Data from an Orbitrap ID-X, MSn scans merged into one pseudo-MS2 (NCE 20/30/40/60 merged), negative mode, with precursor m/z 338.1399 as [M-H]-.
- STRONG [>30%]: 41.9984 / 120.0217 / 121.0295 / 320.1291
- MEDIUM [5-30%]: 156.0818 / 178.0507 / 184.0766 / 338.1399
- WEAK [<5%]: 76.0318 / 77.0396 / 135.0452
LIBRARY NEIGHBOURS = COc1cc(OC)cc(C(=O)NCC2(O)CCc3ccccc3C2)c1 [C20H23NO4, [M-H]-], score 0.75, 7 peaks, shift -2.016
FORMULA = C20H21NO4
NEUTRAL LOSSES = H2O (water) to 320.1291
RDBE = 11
SMILES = C1CC(O)(CNC(=O)c2ccc(C(=O)OC)cc2)Cc2ccccc21
